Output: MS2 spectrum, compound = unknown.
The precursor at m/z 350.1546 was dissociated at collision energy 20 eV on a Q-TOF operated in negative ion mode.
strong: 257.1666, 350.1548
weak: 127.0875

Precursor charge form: [M-H]-. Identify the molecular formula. C17H25N3O3S. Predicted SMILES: CNS(=O)(=O)N1CCC(C(=O)NC2CCc3cc(C)ccc32)CC1.
